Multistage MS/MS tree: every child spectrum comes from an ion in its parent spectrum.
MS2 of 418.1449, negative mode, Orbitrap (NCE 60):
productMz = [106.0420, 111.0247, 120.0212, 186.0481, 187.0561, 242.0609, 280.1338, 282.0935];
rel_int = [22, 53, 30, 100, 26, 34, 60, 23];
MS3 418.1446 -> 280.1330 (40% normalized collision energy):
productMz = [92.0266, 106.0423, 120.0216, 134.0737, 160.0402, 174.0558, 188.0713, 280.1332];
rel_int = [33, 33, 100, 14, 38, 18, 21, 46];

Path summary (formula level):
C25H21FNO4- -(C7H3FO2)-> C18H18NO2-
What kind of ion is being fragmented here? [M-H]-
Empirical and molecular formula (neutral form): C25H22FNO4
Any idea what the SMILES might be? O=C(O)c1ccc(CN(CC2CC2)C(=O)c2ccc(Oc3ccccc3F)cc2)cc1
